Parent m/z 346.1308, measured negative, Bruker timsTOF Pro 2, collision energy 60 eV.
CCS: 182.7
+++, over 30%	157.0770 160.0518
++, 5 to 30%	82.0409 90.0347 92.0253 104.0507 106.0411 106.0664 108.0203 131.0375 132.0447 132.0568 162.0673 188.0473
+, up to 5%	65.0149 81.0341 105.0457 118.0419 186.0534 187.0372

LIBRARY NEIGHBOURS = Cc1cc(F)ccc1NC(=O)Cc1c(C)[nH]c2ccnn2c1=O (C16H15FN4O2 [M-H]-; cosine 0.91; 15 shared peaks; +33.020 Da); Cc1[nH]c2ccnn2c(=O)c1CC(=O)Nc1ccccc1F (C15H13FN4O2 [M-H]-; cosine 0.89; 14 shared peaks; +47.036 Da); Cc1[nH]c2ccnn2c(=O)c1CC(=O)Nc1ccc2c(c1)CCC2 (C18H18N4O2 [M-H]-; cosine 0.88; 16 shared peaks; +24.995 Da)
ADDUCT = [M-H]-
FORMULA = C19H17N5O2
FRAGMENTS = 162.0673 C8H8N3O-, 160.0518 C8H6N3O-, 157.0770 C10H9N2-, 132.0568 C7H6N3-, 106.0411 C5H4N3-
SMILES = c1(C)ccc(NC(=O)Cc2c(C)[nH]c3ccnn3c2=O)c2cccnc12
